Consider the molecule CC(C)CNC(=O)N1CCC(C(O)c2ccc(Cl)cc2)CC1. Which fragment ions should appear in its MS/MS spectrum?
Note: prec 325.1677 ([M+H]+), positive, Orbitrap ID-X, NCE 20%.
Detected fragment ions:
mass_to_charge = 208.0890 | h = 100 / mass_to_charge = 226.0996 | h = 9 / mass_to_charge = 234.0681 | h = 3 / mass_to_charge = 307.1576 | h = 13 / mass_to_charge = 325.1663 | h = 10
